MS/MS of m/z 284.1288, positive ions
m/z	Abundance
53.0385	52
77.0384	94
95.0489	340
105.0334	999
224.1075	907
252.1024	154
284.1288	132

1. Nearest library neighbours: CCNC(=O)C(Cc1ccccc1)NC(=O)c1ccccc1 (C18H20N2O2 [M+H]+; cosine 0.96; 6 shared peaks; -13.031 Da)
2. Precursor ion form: [M+H]+
3. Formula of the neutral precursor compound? C17H17NO3
4. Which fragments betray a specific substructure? 105.0334 = benzoyl, 77.0384 = phenyl
5. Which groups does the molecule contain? ester; amide; methoxy; benzene ring
6. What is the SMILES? COC(=O)C(Cc1ccccc1)NC(=O)c1ccccc1
7. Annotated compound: N-Benzoyl-L-Phenylalanine Methyl Ester
8. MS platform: Orbitrap ID-X
9. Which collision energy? stepped or merged NCE 15/20/60
